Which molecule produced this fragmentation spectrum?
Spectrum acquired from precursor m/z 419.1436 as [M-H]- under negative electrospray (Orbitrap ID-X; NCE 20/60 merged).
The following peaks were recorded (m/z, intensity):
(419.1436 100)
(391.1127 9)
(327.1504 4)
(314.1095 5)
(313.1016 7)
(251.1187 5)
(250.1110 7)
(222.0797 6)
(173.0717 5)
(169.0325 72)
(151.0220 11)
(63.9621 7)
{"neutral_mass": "420.1508", "precursor_ion": "C24H23N2O3S-", "fragments": "391.1127 C22H19N2O3S-, 313.1016 C17H17N2O2S-, 169.0325 C8H9O2S-, 151.0220 C8H7OS-, 63.9621 O2S-", "neutral_losses": "C2H4 (ethylene) to 391.1127", "formula": "C24H24N2O3S", "smiles": "Cc1ccc(C)c(S(=O)(=O)Nc2ccc3c(c2)CCCN3C(=O)c2ccccc2)c1"}
